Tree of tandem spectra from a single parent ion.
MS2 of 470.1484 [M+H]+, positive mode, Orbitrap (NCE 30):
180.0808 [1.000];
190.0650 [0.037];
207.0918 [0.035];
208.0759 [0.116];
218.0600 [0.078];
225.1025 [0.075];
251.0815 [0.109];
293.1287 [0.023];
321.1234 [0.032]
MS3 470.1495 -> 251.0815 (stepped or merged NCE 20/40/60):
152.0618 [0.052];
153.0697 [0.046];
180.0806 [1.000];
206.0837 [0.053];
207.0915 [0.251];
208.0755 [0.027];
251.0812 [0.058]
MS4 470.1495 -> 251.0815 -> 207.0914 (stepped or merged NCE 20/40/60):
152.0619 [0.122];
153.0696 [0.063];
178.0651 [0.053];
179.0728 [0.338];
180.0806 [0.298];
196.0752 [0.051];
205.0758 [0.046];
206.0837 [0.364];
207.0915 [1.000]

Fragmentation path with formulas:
C22H21F5N3O3+ -(C7H10F5NO)-> C15H11N2O2+ -(CO2)-> C14H11N2+
{"formula": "C22H20F5N3O3", "smiles": "CC(C)(C(=O)NCC(F)(F)C(F)(F)F)C(=O)NC1C(=O)Nc2ccccc2-c2ccccc21"}
